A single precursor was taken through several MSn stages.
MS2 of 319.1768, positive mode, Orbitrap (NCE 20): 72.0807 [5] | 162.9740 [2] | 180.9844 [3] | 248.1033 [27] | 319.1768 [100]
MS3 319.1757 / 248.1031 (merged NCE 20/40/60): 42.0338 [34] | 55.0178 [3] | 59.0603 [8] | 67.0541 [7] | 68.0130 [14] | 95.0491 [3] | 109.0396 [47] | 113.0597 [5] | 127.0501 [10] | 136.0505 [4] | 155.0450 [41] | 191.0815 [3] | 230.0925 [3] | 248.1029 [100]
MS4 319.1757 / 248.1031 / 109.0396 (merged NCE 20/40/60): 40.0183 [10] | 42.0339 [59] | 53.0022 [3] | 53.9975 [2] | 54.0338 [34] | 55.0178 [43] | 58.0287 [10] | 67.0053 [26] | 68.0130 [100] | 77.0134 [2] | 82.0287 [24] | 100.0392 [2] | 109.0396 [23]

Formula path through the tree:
C16H23N4O3+, minus C4H9N gives C12H14N3O3+, minus C7H9NO2 gives C5H5N2O+
Ionization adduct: [M+H]+. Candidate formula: C16H22N4O3. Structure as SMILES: c1nc(OC)cc(C(=O)N2CCCC(C(=O)N3CCCC3)C2)n1.
